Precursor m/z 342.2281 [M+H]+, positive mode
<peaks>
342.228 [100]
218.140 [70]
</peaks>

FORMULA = C19H27N5O
SMILES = n1nc(N2CCCN(C(=O)CCC3CCCC3)CC2)n2ccccc12
NAME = 3-CYCLOPENTYL-1-(4-{[1,2,4]TRIAZOLO[4,3-A]PYRIDIN-3-YL}-1,4-DIAZEPAN-1-YL)PROPAN-1-ONE
INSTRUMENT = Orbitrap ID-X
COLLISION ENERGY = 20% (normalized)
